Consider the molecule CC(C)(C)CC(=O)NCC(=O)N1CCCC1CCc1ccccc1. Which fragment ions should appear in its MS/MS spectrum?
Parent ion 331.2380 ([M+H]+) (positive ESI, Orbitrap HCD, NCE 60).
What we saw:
[55.0540, 5%] = C4H7+ / [57.0697, 53%] = C4H9+ / [69.0696, 8%] = C5H9+ / [71.0854, 14%] = C5H11+ / [81.0697, 11%] = C6H9+ / [84.0806, 9%] = C5H10N+ / [91.0541, 100%] = C7H7+ / [95.0125, 18%] / [98.0960, 7%] = C6H12N+ / [99.0803, 23%] = C6H11O+ / [105.0696, 5%] = C8H9+ / [117.0698, 67%] = C9H9+ / [121.0280, 6%] = C7H5O2+ / [131.0852, 8%] = C10H11+ / [161.0709, 15%] = C9H9N2O+ / [176.1437, 82%] = C12H18N+
